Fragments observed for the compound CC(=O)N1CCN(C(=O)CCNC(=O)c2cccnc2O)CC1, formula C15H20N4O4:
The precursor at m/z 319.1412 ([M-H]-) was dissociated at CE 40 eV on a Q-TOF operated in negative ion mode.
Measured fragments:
intense [>30%] | 119.0248 [C6H3N2O-] 137.0356 [C6H5N2O2-]
moderate [5-30%] | 94.0301 [C5H4NO-]
faint [<5%] | 92.0144 [C5H2NO-] 127.0867 [C6H11N2O-]
Collision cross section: 171.1
